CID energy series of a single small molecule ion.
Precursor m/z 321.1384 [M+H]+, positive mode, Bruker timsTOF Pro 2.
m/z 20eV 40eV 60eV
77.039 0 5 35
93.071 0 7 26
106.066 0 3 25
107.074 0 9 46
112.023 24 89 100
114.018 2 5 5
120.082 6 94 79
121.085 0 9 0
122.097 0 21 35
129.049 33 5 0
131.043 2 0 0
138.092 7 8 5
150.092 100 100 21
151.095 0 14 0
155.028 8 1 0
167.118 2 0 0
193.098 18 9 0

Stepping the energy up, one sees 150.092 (C9H12NO+) lose its lead to 112.023 (C5H6NS+).
Q: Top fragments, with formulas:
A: 193.098 C10H13N2O2+; 150.092 C9H12NO+; 129.049 C5H9N2S+; 122.097 C8H12N+; 120.082 C8H10N+; 112.023 C5H6NS+; 107.074 C7H9N+; 106.066 C7H8N+
Q: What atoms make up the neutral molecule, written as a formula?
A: C15H20N4O2S
Q: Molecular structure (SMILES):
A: O(C)c1nc(C)cc(C)c1CNC(=O)NC(C)c1nccs1
Q: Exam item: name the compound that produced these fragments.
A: 1-[(2-methoxy-4,6-dimethylpyridin-3-yl)methyl]-3-[1-(1,3-thiazol-2-yl)ethyl]urea
